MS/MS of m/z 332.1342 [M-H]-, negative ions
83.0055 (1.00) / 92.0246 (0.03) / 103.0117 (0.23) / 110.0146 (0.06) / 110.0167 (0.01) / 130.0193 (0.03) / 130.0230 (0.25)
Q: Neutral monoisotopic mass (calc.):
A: 333.1413
Q: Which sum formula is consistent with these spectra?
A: C13H18F3N5O2
Q: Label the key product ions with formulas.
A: 110.0146 C4HFN3-
Q: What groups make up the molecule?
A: amide, lactam, trifluoromethyl
Q: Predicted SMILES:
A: N1(C)CCCCC(C(=O)NCC(n2cncn2)C(F)(F)F)C1=O
Q: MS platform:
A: Bruker timsTOF Pro 2
Q: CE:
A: 60 eV
Q: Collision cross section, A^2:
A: 167.1
